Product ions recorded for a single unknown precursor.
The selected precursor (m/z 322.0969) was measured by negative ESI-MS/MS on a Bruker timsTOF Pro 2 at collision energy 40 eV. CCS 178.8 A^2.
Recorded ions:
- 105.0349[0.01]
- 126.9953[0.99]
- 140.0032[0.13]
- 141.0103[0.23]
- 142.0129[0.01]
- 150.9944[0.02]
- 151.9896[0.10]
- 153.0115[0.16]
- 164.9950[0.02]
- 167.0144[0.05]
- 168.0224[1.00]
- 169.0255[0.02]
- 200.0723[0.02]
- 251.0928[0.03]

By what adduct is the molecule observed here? [M-H]-. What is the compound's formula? C15H18ClN3O3. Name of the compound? N'-(5-chloro-2,3-dihydro-1-benzofuran-3-yl)-N-{[(1s,3s)-3-aminocyclobutyl]methyl}ethanediamide. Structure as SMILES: NC1CC(CNC(=O)C(=O)NC2COc3ccc(Cl)cc32)C1.
